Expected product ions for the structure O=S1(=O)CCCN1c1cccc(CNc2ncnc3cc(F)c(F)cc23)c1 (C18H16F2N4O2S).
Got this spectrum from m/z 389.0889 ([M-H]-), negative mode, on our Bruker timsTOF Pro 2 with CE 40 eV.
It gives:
               m/e relative abundance                ion
========================================================
          297.0960               1000        C16H11F2N4-
          180.0385                189          C8H4F2N3-
          178.0226                115          C8H2F2N3-
          165.0273                 77          C8H3F2N2-
          167.0439                 77          C8H5F2N2-
          270.0851                 47        C15H10F2N3-
          325.1282                 46        C18H15F2N4-
          389.0878                 26     C18H15F2N4O2S-
          138.0168                 21
Ion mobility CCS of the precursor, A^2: 184.4
